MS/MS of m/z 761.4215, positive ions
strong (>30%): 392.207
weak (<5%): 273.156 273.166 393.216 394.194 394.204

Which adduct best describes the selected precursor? [2M+Na]+. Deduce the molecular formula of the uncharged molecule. C20H27N5O2. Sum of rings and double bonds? 10. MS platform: Bruker timsTOF Pro 2. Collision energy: 40 eV. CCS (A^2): 277.7.
